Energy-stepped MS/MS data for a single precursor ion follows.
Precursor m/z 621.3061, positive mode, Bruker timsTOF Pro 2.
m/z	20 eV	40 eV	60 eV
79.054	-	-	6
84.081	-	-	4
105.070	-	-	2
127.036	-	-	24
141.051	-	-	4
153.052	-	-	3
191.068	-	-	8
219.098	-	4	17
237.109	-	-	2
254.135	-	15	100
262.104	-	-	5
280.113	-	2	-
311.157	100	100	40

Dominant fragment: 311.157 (C16H21F2N2O2+) at low energy, 254.135 (C14H18F2NO+) at high energy.
ADDUCT: [2M+H]+
FORMULA: C16H20F2N2O2
SMILES: C1C2CCC(CC1(O)Cc1ccc(F)cc1F)N2C(=O)NC
NAME: 3-[(2,4-difluorophenyl)methyl]-3-hydroxy-N-methyl-8-azabicyclo[3.2.1]octane-8-carboxamide
